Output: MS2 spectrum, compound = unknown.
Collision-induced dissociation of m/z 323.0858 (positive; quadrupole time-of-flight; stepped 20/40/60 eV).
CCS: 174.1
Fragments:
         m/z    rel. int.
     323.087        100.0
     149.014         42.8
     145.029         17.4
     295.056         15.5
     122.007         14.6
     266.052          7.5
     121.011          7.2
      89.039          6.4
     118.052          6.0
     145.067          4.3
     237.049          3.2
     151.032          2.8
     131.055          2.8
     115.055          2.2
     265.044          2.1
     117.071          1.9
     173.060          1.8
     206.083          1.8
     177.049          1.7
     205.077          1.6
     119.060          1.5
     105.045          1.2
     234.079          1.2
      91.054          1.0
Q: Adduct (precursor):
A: [M+H]+
Q: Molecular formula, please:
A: C18H14N2O2S
Q: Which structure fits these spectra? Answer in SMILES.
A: CCOc1ccccc1C=c1sc2nc3ccccc3n2c1=O
